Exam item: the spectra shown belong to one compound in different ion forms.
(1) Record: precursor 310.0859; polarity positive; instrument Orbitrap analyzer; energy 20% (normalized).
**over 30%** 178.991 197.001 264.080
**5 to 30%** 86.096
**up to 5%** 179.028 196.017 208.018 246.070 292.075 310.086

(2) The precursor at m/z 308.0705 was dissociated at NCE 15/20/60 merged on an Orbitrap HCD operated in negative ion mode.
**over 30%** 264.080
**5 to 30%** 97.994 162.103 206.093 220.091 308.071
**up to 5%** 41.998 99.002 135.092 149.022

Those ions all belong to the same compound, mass 309.0786 from 310.0859 as [M+H]+; 309.0778 from 308.0705 as [M-H]-.
- Molecular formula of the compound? C13H15N3O4S
- Which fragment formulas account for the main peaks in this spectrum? from the [M-H]- precursor, 264.080 C12H14N3O2S-; 220.091 C11H14N3S-; 41.998 CNO-
- In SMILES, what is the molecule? CC(C)CC(NC(=O)c1cnc2sccn2c1=O)C(=O)O
